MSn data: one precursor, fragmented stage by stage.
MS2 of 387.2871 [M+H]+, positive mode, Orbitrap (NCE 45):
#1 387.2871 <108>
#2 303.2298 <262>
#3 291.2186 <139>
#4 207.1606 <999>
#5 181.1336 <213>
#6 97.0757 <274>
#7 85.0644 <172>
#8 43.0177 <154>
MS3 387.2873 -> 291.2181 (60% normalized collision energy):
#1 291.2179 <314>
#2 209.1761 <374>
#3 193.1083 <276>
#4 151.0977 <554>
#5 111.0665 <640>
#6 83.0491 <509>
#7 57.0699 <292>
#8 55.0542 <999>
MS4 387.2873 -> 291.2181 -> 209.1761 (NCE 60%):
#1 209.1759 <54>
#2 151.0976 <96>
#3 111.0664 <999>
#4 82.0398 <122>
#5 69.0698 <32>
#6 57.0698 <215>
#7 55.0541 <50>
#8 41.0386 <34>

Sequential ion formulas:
C21H35N6O+ -(C5H8N2)-> C16H27N4O+ -(C5H6O)-> C11H21N4+
1. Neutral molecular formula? C21H34N6O
2. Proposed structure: Cc1cc(C)n(Cc2nnc(N3CCC(C(C)(C)C)C3)n2CC2CCCO2)n1
